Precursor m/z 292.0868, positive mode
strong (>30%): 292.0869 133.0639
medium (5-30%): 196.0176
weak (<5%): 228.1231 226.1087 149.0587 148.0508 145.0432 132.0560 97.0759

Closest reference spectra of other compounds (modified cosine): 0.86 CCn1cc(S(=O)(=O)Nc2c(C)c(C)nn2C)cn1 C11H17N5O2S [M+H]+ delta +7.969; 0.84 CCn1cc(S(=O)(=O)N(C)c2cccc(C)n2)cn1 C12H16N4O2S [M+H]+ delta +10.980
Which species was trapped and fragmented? [M+H]+
MolecularFormula: C12H13N5O2S
Write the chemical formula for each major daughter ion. 196.0176 C7H6N3O2S+, 97.0759 C5H9N2+
Which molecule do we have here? N-(1H-1,3-benzodiazol-4-yl)-1-ethyl-1H-imidazole-4-sulfonamide
Structural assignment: CCn1cnc(S(=O)(=O)Nc2cccc3[nH]cnc23)c1
Instrument: Bruker timsTOF Pro 2
Collision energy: 20 eV
CCS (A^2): 162.9
